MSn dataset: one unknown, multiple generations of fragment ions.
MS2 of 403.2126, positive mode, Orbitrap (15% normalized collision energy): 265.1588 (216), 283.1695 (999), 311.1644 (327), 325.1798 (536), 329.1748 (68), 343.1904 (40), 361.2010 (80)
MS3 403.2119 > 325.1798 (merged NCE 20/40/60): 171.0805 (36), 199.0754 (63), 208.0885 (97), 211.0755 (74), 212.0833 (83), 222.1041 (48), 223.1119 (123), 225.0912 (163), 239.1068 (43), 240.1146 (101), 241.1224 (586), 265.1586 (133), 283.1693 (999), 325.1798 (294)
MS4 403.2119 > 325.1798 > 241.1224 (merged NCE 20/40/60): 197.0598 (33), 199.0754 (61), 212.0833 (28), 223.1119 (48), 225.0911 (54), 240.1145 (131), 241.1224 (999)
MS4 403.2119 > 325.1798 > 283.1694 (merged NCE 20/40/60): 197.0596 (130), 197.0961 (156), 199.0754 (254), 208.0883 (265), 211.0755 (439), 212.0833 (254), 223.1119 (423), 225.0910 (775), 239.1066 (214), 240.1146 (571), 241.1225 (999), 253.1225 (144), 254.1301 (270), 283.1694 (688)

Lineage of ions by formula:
C23H31O6+ -(C2H6O3)-> C21H25O3+ -(C5H8O)-> C16H17O2+
C23H31O6+ -(C2H6O3)-> C21H25O3+ -(C2H2O)-> C19H23O2+
1. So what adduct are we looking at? [M+H-H2O]+
2. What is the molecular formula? C23H32O7
3. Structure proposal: c1(C(C)C)cc2c(cc1O)C1(C)C(O)CCC(C)(C(=O)OC)C1C(OC(C)=O)C2O
